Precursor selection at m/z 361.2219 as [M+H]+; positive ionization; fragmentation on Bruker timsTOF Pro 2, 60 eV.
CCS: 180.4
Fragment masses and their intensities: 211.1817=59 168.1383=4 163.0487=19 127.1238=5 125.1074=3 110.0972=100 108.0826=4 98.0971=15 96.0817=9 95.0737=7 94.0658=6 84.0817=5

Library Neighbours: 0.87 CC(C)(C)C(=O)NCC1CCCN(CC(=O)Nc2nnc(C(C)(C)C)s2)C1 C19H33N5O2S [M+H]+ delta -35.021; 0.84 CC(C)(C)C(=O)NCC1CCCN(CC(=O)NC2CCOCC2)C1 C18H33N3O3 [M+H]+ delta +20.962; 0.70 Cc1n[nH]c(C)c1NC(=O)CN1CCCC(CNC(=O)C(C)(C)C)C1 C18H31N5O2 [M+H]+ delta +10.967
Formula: C17H27F3N4O
Fragments: 211.1817 C12H23N2O+, 168.1383 C10H18NO+, 163.0487 C6H6F3N2+, 127.1238 C7H15N2+, 110.0972 C7H12N+, 98.0971 C6H12N+, 96.0817 C6H10N+, 84.0817 C5H10N+
Name: 2,2-dimethyl-N-[(1-{[1-(2,2,2-trifluoroethyl)-1H-imidazol-2-yl]methyl}piperidin-3-yl)methyl]propanamide
Smiles: CC(C)(C)C(=O)NCC1CCCN(Cc2nccn2CC(F)(F)F)C1
